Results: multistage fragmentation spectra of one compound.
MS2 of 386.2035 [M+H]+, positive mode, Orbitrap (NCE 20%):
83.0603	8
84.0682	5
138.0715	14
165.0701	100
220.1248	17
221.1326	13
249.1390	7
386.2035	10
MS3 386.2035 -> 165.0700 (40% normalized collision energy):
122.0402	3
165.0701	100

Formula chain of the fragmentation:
C25H25FN3+ -(C12H16FN3)-> C13H9+
formula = C25H24FN3
smiles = CC(=NN1CCN(C2c3ccccc3-c3ccccc32)CC1)c1ccc(F)cc1
